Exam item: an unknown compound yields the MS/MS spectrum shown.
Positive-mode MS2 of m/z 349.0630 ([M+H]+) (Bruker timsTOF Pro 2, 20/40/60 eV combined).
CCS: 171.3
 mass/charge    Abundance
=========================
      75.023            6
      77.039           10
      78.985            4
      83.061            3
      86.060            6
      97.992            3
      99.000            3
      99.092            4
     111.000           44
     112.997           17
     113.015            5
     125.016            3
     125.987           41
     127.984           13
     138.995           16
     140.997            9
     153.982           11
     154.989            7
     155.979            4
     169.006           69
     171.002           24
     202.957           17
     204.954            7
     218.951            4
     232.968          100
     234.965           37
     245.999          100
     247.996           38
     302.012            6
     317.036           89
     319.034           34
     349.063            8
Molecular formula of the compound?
C13H17ClN2O5S
What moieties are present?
ester, amide, methoxy, sulfonamide, benzene ring, aryl chloride
Structure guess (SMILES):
COC(=O)c1ccc(Cl)cc1S(=O)(=O)N(C)CC(=O)N(C)C
